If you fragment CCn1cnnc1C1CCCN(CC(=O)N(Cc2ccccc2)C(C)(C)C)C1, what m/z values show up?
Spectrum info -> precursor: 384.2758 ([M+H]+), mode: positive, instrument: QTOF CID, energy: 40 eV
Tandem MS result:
96.081(3) = C6H10N+,124.088(17) = C6H10N3+,150.103(40) = C8H12N3+,193.145(100) = C10H17N4+
328.214(8) = C18H26N5O+
CCS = 198.7
